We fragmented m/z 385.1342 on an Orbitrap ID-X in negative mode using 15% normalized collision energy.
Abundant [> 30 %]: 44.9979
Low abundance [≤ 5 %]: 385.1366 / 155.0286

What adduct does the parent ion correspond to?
[M+HCOO]-
Molecular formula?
C18H20N4OS
In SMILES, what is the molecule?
Cn1nccc1-c1ccc(CCNC(=O)NCc2cccs2)cc1
Common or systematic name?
1-{2-[4-(1-methyl-1H-pyrazol-5-yl)phenyl]ethyl}-3-[(thiophen-2-yl)methyl]urea
